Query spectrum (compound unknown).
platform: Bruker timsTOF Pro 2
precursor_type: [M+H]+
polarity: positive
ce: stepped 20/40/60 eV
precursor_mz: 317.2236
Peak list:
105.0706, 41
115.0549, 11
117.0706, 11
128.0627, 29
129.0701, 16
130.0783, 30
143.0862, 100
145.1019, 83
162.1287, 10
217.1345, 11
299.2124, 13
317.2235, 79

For [M+H]+ the neutral molecule weighs 317.2236 - 1.0073 = 316.2163.
At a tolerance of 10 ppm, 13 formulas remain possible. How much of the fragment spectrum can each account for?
C19H28N2O2 +3.9 ppm, 100%
C9H26F2N8O2 +5.2 ppm, 42%
C24H28 -8.8 ppm, 90%
C12H25FN8O +8.8 ppm, 38%
Note: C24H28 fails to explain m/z 299.2124, but C19H28N2O2 accounts for it as C19H27N2O+.
Top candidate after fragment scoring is C19H28N2O2 at +3.9 ppm with RDBE 7.
Formulas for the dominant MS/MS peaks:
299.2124 C19H27N2O+, loss of water (H2O)
145.1019 C11H13+, loss of C8H16N2O2
143.0862 C11H11+, loss of C8H18N2O2
130.0783 C10H10+, loss of C9H19N2O2
129.0701 C10H9+, loss of C9H20N2O2
128.0627 C10H8+, loss of C9H21N2O2
105.0706 C8H9+, loss of C11H20N2O2
Annotation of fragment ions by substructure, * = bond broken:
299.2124 *C(C)CC(CNC(=O)N1CC(Cc2ccc(C)cc2)C1)C(*)C
145.1019 *CC(C*)Cc1ccc(C)cc1
143.0862 *CC(C*)Cc1ccc(C)cc1
105.0706 *Cc1ccc(C)cc1
Note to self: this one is Cc1ccc(CC2CN(C(=O)NCC3CC(C)OC3C)C2)cc1, C19H28N2O2.
